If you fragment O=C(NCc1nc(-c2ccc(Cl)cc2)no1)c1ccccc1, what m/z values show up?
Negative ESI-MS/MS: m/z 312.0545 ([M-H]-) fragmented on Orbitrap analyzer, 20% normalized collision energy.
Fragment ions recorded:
mz,intensity,formula
41.9980,69,CNO-
120.0448,52,C7H6NO-
148.0396,7,
175.0504,100,
312.0537,8,C16H11ClN3O2-
